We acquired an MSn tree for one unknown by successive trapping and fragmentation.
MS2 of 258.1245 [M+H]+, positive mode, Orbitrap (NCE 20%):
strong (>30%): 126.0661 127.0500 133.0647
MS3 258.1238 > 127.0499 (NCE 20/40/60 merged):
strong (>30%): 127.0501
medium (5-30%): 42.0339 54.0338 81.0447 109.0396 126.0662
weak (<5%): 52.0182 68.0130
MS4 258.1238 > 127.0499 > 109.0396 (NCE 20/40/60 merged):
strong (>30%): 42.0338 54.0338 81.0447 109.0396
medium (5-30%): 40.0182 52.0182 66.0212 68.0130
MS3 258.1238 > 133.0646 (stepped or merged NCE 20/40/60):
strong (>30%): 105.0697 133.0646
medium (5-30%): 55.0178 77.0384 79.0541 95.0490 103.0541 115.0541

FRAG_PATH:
C14H16N3O2+ -(C5H7N3O)-> C9H9O+
Question: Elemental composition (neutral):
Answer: C14H15N3O2
Question: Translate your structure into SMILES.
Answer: c12ccccc1C(NC(=O)c1cn(C)cn1)C(O)C2
